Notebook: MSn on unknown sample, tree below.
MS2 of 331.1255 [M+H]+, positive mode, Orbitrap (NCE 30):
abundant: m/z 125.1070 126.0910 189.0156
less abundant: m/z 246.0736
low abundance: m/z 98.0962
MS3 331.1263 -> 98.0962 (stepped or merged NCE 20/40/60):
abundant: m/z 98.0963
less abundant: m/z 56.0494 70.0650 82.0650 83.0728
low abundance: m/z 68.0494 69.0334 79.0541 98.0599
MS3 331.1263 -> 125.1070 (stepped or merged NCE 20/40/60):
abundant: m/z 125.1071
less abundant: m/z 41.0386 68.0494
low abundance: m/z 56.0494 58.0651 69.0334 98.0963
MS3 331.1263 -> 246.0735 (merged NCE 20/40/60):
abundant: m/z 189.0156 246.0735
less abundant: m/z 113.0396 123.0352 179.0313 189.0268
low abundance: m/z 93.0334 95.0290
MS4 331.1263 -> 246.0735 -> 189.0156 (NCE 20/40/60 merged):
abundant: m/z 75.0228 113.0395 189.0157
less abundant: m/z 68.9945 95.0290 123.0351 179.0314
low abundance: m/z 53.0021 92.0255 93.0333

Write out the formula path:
C15H18F3N2O3+ -(C9H6F3NO3)-> C6H12N+
C15H18F3N2O3+ -(C8H5F3O3)-> C7H13N2+
C15H18F3N2O3+ -(C4H7NO)-> C11H11F3NO2+ -(C3H7N)-> C8H4F3O2+
Formula	C15H17F3N2O3
Smiles	CC(CN1CCCC1=O)NC(=O)c1ccc(OC(F)(F)F)cc1
